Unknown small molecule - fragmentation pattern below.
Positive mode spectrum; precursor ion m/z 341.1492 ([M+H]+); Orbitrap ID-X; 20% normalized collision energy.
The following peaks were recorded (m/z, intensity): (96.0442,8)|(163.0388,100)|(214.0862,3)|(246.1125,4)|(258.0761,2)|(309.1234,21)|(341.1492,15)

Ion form [M+H]+; neutral M computed as 341.1492 - 1.0073 = 340.1419.
Considering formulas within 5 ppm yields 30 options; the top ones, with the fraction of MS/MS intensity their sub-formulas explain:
C17H22F2N2OS -0.5 ppm, 98%
C19H20N2O4 -1.1 ppm, 100%
C13H21N6O3P +1.9 ppm, 83%
C12H17FN8O3 +3.4 ppm, 83%
C16H21FN2O5 -4.5 ppm, 81%
Fragment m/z 214.0862 (C13H12NO2+) is derivable from C19H20N2O4 only; C17H22F2N2OS lacks the atoms for it.
C19H20N2O4 accounts for the largest share of fragment intensity and is selected (-1.1 ppm, RDBE 11).
Fragment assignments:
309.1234 C18H17N2O3+, loss of methanol (CH4O)
246.1125 C14H16NO3+, loss of C5H5NO
214.0862 C13H12NO2+, loss of C6H9NO2
163.0388 C9H7O3+, loss of C10H14N2O
96.0442 C5H6NO+, loss of C14H15NO3
Fragments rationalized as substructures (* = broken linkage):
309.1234 *C(=O)c1ccccc1C(=O)N1CCC(Oc2cccnc2)CC1
246.1125 *C1CCN(C(=O)c2ccccc2C(=O)OC)CC1
214.0862 *C(=O)c1ccccc1C(=O)N1CCC(*)CC1
163.0388 *C(=O)c1ccccc1C(=O)OC
Match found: C19H20N2O4 / COC(=O)c1ccccc1C(=O)N1CCC(Oc2cccnc2)CC1
